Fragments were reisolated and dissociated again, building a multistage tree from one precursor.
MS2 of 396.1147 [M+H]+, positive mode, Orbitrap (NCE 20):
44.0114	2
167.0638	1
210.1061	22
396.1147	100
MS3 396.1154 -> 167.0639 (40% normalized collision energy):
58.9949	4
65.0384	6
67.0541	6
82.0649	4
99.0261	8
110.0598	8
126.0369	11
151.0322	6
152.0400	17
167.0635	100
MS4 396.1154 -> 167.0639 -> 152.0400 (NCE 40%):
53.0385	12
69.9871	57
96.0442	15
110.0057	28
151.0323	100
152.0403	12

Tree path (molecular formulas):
C18H23ClN3O3S+ -(C10H12ClNO3)-> C8H11N2S+ -(CH3)-> C7H8N2S+
FORMULA	C18H22ClN3O3S
SMILES	c1(Cl)cc(C(=O)OC)ccc1OCCN1CCCC(c2nnc(C)s2)C1
